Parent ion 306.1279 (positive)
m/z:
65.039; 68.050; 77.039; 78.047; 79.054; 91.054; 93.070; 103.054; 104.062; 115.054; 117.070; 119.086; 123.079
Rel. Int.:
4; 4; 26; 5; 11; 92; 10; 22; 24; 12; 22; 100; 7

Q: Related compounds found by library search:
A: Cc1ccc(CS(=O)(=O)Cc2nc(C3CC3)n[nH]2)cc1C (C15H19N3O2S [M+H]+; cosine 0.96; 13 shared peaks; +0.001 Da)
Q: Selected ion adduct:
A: [M+H]+
Q: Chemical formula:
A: C15H19N3O2S
Q: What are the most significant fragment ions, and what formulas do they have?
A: 119.086 C9H11+, 91.054 C7H7+, 77.039 C6H5+
Q: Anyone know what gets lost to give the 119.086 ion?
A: C6H9N3O2S
Q: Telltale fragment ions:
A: 91.054 = benzyl/tropylium, 77.039 = phenyl
Q: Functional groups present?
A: sulfone, benzene ring
Q: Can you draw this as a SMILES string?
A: n1[nH]c(CS(=O)(=O)Cc2cc(C)cc(C)c2)nc1C1CC1
Q: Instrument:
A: Bruker timsTOF Pro 2
Q: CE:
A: 60 eV
Q: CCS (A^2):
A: 169.6
